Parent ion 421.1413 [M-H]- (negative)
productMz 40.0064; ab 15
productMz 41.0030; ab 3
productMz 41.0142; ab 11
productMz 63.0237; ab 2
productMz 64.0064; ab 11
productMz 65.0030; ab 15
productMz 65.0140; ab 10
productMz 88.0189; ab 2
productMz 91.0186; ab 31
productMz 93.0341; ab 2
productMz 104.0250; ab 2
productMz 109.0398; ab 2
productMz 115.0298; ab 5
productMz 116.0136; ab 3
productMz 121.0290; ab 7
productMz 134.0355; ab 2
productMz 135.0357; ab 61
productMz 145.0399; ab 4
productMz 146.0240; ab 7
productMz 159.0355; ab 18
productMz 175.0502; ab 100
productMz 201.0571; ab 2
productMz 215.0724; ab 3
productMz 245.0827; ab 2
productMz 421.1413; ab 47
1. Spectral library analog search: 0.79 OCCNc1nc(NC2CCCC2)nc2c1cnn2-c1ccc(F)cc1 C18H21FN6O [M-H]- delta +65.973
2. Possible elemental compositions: C15H24ClFN6O5 (+1.2 ppm), C24H20F6 (+3.9 ppm), C21H19FN6O3 (-4.0 ppm), C29H23FS (-4.4 ppm); 104 CHNOPSFCl formulas within 5 ppm
3. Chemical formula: C21H19FN6O3
4. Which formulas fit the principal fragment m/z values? 121.0290 C7H5O2-, 116.0136 C7H2NO-, 91.0186 C6H3O-, 41.0030 C2HO-
5. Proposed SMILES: OCCNc1nc(NCc2ccc3c(c2)OCO3)nc2c1cnn2-c1ccc(F)cc1
6. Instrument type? Orbitrap ID-X, MSn scans merged into one pseudo-MS2
7. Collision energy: stepped or merged NCE 20/40/45/60
